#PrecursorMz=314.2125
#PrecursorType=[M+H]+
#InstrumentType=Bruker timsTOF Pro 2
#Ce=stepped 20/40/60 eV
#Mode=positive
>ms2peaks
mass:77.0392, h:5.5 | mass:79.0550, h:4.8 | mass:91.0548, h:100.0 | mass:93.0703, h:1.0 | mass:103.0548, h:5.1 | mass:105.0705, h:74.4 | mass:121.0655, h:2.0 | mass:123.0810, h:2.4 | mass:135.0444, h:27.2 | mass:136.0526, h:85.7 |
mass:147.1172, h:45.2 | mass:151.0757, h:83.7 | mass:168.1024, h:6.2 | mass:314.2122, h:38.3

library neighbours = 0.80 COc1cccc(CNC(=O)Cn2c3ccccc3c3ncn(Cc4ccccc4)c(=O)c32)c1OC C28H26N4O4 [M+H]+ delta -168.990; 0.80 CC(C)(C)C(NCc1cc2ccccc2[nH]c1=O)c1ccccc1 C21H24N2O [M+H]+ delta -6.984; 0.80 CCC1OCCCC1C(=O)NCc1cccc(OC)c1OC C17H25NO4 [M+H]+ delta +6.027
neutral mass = 313.2042
formula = C20H27NO2
fragments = 168.1024 C9H14NO2+, 151.0757 C9H11O2+, 147.1172 C11H15+, 136.0526 C8H8O2+, 135.0444 C8H7O2+, 105.0705 C8H9+, 91.0548 C7H7+, 77.0392 C6H5+
groups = methoxy; secondary amine; benzene ring
smiles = COc1cccc(CNC(c2ccccc2)C(C)(C)C)c1OC
